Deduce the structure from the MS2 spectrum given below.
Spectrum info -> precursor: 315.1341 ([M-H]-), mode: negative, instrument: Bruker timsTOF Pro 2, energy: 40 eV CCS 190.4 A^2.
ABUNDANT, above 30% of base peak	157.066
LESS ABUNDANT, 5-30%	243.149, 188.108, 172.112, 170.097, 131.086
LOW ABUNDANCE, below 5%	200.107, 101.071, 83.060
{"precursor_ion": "C17H19N2O4-", "formula": "C17H20N2O4", "rdbe": "9", "smiles": "O=C(O)C(=O)N1CCN(C(=O)Cc2ccc3c(c2)CCC3)CC1", "name": "2-{4-[2-(2,3-dihydro-1H-inden-5-yl)acetyl]piperazin-1-yl}-2-oxoacetic acid"}
